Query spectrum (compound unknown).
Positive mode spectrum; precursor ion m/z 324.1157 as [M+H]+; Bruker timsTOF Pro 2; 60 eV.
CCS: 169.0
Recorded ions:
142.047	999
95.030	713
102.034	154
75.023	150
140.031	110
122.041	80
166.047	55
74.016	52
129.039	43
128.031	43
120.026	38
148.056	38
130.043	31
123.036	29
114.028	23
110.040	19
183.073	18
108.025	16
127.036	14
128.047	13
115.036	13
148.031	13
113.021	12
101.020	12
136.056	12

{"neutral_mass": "323.1081", "precursor_ion": "C15H16F2N3O3+", "fragments": "166.047 C9H6F2N+; 142.047 C7H6F2N+; 140.031 C7H4F2N+; 95.030 C6H4F+; 75.023 C6H3+", "formula": "C15H15F2N3O3", "rdbe": "9", "groups": "lactam, benzene ring, aryl fluoride", "smiles": "CCCc1nn(C2CCN(c3c(F)cccc3F)C2=O)c(=O)o1"}
